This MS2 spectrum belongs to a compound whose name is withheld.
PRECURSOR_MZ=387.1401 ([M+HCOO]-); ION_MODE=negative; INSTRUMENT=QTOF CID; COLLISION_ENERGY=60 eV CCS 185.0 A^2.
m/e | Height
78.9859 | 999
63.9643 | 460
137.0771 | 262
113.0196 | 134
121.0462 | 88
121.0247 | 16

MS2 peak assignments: 137.0771 C9H10F-, 121.0462 C8H6F-, 78.9859 CH3O2S-, 63.9643 O2S-
Fragment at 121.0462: C8H6F-
Empirical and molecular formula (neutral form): C16H23FN2O3S
Detected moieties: amide, sulfone, tertiary amine, benzene ring, aryl fluoride
Write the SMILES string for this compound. CCC(C(=O)NCCN1CCS(=O)(=O)CC1)c1ccc(F)cc1
